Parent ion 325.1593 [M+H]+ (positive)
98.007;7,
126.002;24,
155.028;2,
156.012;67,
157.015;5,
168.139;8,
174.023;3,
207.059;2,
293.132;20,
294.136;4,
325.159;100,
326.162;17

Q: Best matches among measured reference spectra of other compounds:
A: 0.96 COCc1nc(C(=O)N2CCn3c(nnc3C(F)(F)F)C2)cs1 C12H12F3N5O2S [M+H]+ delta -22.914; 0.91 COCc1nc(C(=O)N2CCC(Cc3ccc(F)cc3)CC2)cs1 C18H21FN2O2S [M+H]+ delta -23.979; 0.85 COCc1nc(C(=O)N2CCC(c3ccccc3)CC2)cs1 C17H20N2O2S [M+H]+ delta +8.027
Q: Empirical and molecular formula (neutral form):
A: C16H24N2O3S
Q: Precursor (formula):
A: C16H25N2O3S+
Q: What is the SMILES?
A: c1(COC)nc(C(=O)N2CCC(C3CCCOC3)CC2)cs1
Q: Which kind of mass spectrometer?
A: Bruker timsTOF Pro 2
Q: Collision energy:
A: stepped 20/40/60 eV
Q: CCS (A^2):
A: 181.5
